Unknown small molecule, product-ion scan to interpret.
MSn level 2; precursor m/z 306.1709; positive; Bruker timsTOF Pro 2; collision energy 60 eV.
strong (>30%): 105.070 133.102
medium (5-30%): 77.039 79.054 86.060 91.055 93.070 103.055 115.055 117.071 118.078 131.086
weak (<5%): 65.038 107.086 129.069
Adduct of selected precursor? [M+H]+
Which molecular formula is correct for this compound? C17H23NO4
Assigned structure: COC(=O)C1CN(C(=O)Cc2c(C)cc(C)cc2C)CCO1
